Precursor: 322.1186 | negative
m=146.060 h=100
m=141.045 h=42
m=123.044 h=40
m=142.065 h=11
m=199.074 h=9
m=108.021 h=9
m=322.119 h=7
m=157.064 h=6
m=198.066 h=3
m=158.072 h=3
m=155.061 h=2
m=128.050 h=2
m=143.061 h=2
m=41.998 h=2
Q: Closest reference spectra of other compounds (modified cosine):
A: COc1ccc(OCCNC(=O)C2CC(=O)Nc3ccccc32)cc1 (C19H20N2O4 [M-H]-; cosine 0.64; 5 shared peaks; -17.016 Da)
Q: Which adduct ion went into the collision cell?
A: [M-H]-
Q: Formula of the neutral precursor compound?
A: C18H17N3O3
Q: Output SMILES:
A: O(C)c1ccccc1OCC(=O)NN=Cc1c[nH]c2ccccc12
Q: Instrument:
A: Orbitrap ID-X
Q: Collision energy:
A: NCE 30%
